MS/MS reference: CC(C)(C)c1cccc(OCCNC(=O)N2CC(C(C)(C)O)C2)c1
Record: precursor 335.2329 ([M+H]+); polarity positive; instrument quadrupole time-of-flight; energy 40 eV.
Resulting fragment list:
30-100% at m/z 99.0560 [C4H7N2O+] 185.1293 [C9H17N2O2+].
5-30% at m/z 69.0710 [C5H9+] 71.0504 [C4H7O+] 79.0551 [C6H7+] 81.0709 [C6H9+] 87.0563 [C3H7N2O+] 95.0499 [C6H7O+] 96.0816 [C6H10N+] 112.0766 [C6H10NO+] 113.0605 [C6H9O2+].
0-5% at m/z 67.0563 [C5H7+] 77.0398 [C6H5+] 82.0658 [C5H8N+] 98.0963 [C6H12N+] 116.1078 [C6H14NO+] 124.0761 [C7H10NO+] 142.0877 [C7H12NO2+] 155.1188 [C8H15N2O+] 167.1184 [C9H15N2O+].
Ion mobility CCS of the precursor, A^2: 194.1
